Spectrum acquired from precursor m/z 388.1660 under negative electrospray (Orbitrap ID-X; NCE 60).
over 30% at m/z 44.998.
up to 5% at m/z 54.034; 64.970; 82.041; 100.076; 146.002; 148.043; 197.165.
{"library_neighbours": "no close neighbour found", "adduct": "[M+HCOO]-", "candidate_formulas": "C14H25N5O3S (0.0 ppm), C14H23ClFN7 (-2.8 ppm), C16H26ClF4N (-3.5 ppm); 21 CHNOPSFCl formulas within 5 ppm", "formula": "C14H25N5O3S", "precursor_ion": "C15H26N5O5S-", "fragments": "197.165 C11H21N2O-", "smiles": "Cn1nncc1S(=O)(=O)N1CCCC(CNC(=O)C(C)(C)C)C1"}
